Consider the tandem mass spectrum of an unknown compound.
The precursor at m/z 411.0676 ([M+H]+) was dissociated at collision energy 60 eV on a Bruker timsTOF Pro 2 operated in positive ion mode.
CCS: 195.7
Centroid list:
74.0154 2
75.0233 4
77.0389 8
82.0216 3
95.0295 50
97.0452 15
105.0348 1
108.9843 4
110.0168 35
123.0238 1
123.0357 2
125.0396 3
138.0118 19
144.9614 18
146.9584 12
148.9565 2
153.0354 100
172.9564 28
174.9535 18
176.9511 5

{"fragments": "153.0354 C8H6FO2+, 97.0452 C6H6F+, 95.0295 C6H4F+, 77.0389 C6H5+, 75.0233 C6H3+", "formula": "C19H17Cl2FN2O3", "smiles": "COc1ccc(F)cc1C(=O)N1CCN(C(=O)c2ccc(Cl)cc2Cl)CC1", "name": "1-(2,4-dichlorobenzoyl)-4-(5-fluoro-2-methoxybenzoyl)piperazine"}
